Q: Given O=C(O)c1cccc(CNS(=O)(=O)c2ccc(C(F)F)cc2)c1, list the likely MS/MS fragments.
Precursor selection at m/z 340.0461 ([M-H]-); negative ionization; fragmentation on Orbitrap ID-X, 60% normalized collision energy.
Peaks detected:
	61.9881 = 34
	63.9621 = 59 = O2S-
	102.0348 = 9 = C7H4N-
	108.0215 = 7
	122.0412 = 100
	142.0235 = 9
	189.9905 = 5 = C7H4F2O2S-
	205.0014 = 5 = C7H5F2NO2S-
	206.0096 = 55 = C7H6F2NO2S-
